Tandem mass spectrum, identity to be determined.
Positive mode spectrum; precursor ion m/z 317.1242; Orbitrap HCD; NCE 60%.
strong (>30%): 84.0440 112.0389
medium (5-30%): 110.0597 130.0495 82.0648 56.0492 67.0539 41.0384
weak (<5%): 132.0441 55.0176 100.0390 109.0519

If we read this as [M+H]+, the neutral should be 317.1242 - 1.0073 = 316.1169 Da.
There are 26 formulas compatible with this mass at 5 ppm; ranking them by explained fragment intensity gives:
C15H16N4O4 -0.7 ppm, 100%
C9H17N8O3P +2.5 ppm, 100%
C12H17FN4O5 -4.3 ppm, 100%
C11H20F3N2O3P +1.8 ppm, 98%
C10H16F4N4O3 +3.4 ppm, 98%
Parsimony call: C15H16N4O4 (-0.7 ppm, RDBE 10) beats C9H17N8O3P, which covers the fragments equally but needs more heteroatom kinds.
Formulas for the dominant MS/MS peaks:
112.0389 C5H6NO2+, loss of C10H11N3O2
110.0597 C6H8NO+, loss of C9H9N3O3
84.0440 C4H6NO+, loss of C11H11N3O3
82.0648 C5H8N+, loss of C10H9N3O4
67.0539 C5H7+, loss of C10H10N4O4
56.0492 C3H6N+, loss of C12H11N3O4
41.0384 C3H5+, loss of C12H12N4O4
Interpreted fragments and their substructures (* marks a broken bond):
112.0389 *CN1C(=O)CCC1=O
110.0597 *NCC(*)c1ccco1
We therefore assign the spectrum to O=C(CN1C(=O)CCC1=O)NCC(c1ccco1)n1cccn1, a compound of formula C15H16N4O4.
